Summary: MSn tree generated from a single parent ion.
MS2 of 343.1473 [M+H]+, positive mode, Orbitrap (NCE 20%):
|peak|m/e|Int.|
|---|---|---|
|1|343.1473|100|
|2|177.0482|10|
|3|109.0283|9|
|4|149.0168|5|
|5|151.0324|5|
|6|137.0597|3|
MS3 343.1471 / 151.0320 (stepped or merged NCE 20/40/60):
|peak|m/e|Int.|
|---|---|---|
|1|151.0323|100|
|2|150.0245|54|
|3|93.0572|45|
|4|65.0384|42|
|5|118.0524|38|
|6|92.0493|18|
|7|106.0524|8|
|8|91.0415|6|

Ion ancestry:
C19H23N2O2S+, minus C12H16O2 gives C7H7N2S+
Write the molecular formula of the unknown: C19H22N2O2S. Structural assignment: CCC(C)Oc1ccc(OCCSc2nc3ccccc3[nH]2)cc1.
